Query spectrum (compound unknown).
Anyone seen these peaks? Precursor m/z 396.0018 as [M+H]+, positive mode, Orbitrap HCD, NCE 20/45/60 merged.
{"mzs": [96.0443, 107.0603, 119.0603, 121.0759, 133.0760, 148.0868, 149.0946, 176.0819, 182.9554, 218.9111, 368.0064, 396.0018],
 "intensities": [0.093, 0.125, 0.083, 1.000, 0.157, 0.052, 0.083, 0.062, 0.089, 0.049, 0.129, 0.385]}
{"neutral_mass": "394.9939", "precursor_ion": "C15H15BrN3O3S+", "fragments": "368.0064 C14H15BrN3O2S+; 133.0760 C8H9N2+; 121.0759 C7H9N2+", "neutral_losses": "CO (carbon monoxide) to 368.0064", "formula": "C15H14BrN3O3S", "rdbe": "10", "groups": "lactam, sulfonamide, benzene ring, pyridine, piperazine, aryl bromide", "smiles": "O=C1CN(S(=O)(=O)c2ccc(Br)cc2)CCN1c1ccccn1"}
